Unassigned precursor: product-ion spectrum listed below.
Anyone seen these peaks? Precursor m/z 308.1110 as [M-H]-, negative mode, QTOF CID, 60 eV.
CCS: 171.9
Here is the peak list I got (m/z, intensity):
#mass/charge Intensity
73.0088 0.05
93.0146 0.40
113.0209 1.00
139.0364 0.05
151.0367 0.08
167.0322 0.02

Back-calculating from [M-H]-, 308.1110 + 1.0073 yields a neutral mass of 309.1183 Da.
There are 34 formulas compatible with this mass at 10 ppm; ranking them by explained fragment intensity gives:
C16H17F2NO3 +2.0 ppm, 100%
C14H19F4NS +2.7 ppm, 100%
C14H14F3N5 -6.0 ppm, 100%
Coverage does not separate C16H17F2NO3 from C14H14F3N5; the formula is C16H17F2NO3 (+2.0 ppm, RDBE 8).
Key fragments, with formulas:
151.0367 C9H5F2-, loss of C7H11NO3
139.0364 C8H5F2-, loss of C8H11NO3
113.0209 C6H3F2-, loss of C10H13NO3
93.0146 C6H2F-, loss of C10H14FNO3
73.0088 C6H-, loss of C10H15F2NO3
Fragment-to-structure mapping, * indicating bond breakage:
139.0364 *C(*)Cc1ccc(F)c(F)c1
113.0209 *c1ccc(F)c(F)c1
Spectrum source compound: Cc1ccoc1C(=O)NCC(CO)Cc1ccc(F)c(F)c1, C16H17F2NO3.
